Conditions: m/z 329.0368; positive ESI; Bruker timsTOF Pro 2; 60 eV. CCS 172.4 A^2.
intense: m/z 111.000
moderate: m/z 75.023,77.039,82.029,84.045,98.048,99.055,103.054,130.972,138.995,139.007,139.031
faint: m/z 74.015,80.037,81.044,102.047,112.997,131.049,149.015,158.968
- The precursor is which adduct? [M+H]+
- Suggest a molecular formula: C13H13ClN2O4S
- Which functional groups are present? amide, benzene ring, aryl chloride
- Resolved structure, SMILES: Cc1cc(NC(=O)C(C)S(=O)(=O)c2ccccc2Cl)on1
